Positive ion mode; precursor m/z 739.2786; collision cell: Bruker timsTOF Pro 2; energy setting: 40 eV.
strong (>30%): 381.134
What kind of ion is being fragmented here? [2M+Na]+. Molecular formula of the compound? C18H19FN4O3.
